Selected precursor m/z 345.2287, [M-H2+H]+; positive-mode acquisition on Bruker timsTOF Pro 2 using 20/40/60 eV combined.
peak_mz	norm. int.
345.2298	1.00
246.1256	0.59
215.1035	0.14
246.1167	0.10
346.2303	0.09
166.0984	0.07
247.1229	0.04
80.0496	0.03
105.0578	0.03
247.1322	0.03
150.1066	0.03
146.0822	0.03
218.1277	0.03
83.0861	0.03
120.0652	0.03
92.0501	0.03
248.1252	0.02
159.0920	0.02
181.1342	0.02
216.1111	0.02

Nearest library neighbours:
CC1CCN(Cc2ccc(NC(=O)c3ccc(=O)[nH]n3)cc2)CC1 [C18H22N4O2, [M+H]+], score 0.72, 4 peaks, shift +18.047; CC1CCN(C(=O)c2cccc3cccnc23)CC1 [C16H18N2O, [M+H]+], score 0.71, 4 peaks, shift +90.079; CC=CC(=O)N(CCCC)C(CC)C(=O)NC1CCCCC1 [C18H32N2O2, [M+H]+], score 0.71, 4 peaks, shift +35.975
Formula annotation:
C19H30N4O2
Fragmentation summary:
246.1256 C13H16N3O2+; 166.0984 C8H12N3O+; 105.0578 C7H7N+; 80.0496 C5H6N+
Functional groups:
amide, methoxy, piperidine, pyrimidine
Top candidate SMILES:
COCc1nc(C)cc(N2CCCC(C(=O)N3CCC(C)CC3)C2)n1
